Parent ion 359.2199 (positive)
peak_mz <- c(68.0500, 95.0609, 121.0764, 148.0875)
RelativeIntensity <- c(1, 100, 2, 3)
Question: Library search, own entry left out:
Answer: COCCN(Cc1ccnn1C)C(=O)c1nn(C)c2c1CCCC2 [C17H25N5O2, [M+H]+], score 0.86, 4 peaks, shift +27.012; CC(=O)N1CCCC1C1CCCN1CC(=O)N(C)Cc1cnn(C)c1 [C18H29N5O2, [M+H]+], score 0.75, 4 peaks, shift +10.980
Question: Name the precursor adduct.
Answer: [M+H]+
Question: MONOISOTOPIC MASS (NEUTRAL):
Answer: 358.2117
Question: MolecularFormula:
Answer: C18H26N6O2
Question: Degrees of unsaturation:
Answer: 9
Question: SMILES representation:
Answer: Cn1cc(C2CN(Cc3ccnn3C)CC2C(=O)N2CCOCC2)cn1
Question: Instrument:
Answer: Bruker timsTOF Pro 2
Question: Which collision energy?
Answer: 60 eV
Question: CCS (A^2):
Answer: 190.7
